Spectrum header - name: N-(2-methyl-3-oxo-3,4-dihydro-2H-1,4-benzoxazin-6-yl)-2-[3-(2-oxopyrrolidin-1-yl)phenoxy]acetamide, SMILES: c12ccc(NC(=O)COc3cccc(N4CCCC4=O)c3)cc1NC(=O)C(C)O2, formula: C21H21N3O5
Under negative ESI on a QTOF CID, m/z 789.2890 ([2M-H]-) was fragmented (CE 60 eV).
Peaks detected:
173.0340	6
176.0629	4
176.0742	5
217.0604	13
280.1082	15
293.1288	6
394.1412	100
CCS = 259.4
